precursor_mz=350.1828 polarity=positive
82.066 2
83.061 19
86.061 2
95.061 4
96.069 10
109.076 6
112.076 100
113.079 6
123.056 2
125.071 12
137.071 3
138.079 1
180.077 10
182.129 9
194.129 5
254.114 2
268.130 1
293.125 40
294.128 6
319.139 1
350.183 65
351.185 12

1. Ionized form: [M+H]+
2. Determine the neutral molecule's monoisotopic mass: 349.1750
3. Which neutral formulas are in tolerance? C16H23N5O4 (+1.5 ppm), C10H25F2N5O6 (-5.1 ppm), C11H23F4N5O3 (+5.2 ppm); 33 CHNOPSFCl formulas within 10 ppm
4. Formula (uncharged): C16H23N5O4
5. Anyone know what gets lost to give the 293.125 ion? C3H7N
6. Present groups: amide; methoxy; tertiary amine; morpholine; imidazole
7. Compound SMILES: COCc1cc(C(=O)NCC2OCCN(C)C2c2cncn2C)no1
8. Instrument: Bruker timsTOF Pro 2
9. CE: 20/40/60 eV combined
10. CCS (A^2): 180.1
